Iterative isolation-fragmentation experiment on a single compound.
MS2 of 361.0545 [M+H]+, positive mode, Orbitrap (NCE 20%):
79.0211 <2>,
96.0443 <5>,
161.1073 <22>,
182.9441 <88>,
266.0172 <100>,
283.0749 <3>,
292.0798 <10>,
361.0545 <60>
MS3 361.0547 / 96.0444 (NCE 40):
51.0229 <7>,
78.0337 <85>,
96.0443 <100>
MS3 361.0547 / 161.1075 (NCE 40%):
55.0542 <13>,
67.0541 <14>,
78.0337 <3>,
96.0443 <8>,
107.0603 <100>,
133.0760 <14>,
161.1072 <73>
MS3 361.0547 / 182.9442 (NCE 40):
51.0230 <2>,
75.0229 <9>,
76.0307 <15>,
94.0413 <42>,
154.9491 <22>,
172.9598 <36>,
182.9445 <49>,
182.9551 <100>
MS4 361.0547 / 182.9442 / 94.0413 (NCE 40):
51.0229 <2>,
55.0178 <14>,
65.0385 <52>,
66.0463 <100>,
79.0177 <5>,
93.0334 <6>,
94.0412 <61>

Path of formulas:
C17H18BrN2O2+, minus C12H12BrNO gives C5H6NO+
C17H18BrN2O2+, minus C7H5BrO2 gives C10H13N2+
C17H18BrN2O2+, minus C10H14N2O gives C7H4BrO+
What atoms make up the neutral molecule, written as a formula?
C17H17BrN2O2
Proposed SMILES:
O=C(c1ccccc1Br)N1CCC(COc2ccccn2)C1
